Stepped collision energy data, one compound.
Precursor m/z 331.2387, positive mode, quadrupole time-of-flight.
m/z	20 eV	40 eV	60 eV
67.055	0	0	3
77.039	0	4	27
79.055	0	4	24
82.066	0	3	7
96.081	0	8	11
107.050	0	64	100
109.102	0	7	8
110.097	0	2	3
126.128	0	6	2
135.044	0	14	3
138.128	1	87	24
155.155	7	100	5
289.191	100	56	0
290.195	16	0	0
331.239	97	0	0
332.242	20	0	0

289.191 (C17H25N2O2+) is most intense at low collision energy but is overtaken by 107.050 (C7H7O+) at high collision energy.
Ion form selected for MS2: [M+H]+. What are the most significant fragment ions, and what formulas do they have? 289.191 C17H25N2O2+; 155.155 C9H19N2+; 138.128 C9H16N+; 135.044 C8H7O2+; 107.050 C7H7O+; 96.081 C6H10N+; 79.055 C6H7+; 77.039 C6H5+. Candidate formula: C20H30N2O2. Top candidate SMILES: CC(C)Oc1ccccc1CC(=O)N1CC2(CCNCC2)CC1C.
